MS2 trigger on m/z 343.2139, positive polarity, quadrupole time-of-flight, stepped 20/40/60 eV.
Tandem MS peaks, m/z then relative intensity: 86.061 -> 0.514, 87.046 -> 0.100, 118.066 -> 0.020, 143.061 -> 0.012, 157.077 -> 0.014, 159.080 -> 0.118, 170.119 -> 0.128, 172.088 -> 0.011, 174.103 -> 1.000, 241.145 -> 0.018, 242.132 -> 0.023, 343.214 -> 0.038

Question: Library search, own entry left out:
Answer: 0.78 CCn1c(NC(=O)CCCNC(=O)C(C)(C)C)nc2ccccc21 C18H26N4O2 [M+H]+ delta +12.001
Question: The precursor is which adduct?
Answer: [M+H]+
Question: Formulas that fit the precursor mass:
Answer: C9H27FN10OS (-2.3 ppm), C19H26N4O2 (+3.1 ppm), C16H30N4O2S (-6.8 ppm), C14H24F2N8 (-7.5 ppm), C16H32F2O3S (+7.6 ppm); 32 CHNOPSFCl formulas within 10 ppm
Question: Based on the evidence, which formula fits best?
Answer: C19H26N4O2
Question: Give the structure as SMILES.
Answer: CN(C(=O)CCCNC(=O)C(C)(C)C)c1cc(-c2ccccc2)[nH]n1
Question: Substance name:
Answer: 4-(2,2-dimethylpropanamido)-N-methyl-N-(5-phenyl-1H-pyrazol-3-yl)butanamide
